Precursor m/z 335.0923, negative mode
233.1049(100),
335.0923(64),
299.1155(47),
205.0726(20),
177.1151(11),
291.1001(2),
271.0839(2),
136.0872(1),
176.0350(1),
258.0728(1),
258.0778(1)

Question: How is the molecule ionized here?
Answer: [M-H]-
Question: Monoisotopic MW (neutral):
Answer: 336.0989
Question: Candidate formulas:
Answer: C15H17ClN4O3 (+2.0 ppm), C8H19F2N4O6P (-4.3 ppm), C18H15F3O3 (+6.7 ppm), C16H12N6O3 (+7.4 ppm); 92 CHNOPSFCl formulas within 10 ppm
Question: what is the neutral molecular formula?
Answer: C15H17ClN4O3
Question: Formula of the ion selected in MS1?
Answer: C15H16ClN4O3-
Question: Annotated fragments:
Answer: 299.1155 C15H15N4O3-, 233.1049 C11H13N4O2-, 205.0726 C9H9N4O2-, 177.1151 C9H13N4-
Question: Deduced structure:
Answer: Cc1cc(N2CCCC(NC(=O)c3ccc(Cl)o3)C2=O)n(C)n1
Question: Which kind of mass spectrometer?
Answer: Bruker timsTOF Pro 2
Question: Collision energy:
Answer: 20 eV
Question: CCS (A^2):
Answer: 181.5
